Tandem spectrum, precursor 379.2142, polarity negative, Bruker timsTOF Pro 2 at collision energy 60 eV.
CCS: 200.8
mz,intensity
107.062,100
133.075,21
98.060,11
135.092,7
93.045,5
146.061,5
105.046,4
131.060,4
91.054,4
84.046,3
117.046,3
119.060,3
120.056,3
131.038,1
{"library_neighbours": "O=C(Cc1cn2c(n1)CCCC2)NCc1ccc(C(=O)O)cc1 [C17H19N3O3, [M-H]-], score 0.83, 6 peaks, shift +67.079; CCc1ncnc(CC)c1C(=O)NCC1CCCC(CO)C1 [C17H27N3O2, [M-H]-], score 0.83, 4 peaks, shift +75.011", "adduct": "[M-H]-", "formula": "C22H28N4O2", "rdbe": "11", "smiles": "CC1CCc2n[nH]cc2C1C(=O)NCc1ccccc1CN(C)C(=O)C1CC1"}
